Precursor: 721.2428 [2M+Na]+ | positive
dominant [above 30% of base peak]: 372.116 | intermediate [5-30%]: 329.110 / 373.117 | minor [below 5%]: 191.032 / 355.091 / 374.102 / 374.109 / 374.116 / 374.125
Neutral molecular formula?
C17H20FN3O2S
Instrument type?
Bruker timsTOF Pro 2
Which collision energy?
60 eV
Collision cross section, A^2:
246.7
